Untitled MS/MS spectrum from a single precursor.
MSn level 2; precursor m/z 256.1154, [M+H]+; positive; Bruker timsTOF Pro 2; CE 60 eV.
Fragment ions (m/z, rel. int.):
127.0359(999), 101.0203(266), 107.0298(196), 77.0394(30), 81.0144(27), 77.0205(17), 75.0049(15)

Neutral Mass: 255.1071
Precursor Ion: C13H16F2NO2+
Fragments: 127.0359 C7H5F2+
Formula: C13H15F2NO2
Rdbe: 6
Groups: carboxylic acid, tertiary amine, benzene ring, piperidine, aryl fluoride
Smiles: O=C(O)C1CCCN(Cc2ccc(F)cc2F)C1
Name: 1-[(2,4-difluorophenyl)methyl]piperidine-3-carboxylic acid
